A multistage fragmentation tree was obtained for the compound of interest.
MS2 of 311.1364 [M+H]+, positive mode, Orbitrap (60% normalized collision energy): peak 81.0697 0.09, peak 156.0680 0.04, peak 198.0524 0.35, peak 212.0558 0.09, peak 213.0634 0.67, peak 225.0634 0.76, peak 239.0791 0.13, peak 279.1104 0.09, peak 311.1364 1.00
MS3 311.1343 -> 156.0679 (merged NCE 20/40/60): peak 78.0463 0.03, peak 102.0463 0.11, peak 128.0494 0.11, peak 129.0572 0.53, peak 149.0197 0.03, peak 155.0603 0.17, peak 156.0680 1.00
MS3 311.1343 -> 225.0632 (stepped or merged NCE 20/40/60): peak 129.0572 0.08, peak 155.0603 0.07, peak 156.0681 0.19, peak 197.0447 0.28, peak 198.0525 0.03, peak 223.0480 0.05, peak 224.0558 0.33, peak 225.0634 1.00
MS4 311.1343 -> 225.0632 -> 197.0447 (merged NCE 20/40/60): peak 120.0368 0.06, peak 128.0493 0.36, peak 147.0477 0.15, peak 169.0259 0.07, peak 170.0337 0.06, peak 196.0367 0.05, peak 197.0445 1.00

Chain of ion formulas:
C16H18F3N2O+ -(C6H10F3O)-> C10H8N2+
C16H18F3N2O+ -(C5H10O)-> C11H8F3N2+ -(CH2N)-> C10H6F3N+
1. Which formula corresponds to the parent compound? C16H17F3N2O
2. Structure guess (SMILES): N1(c2ccnc3cc(C(F)(F)F)ccc23)CCCC(CO)C1
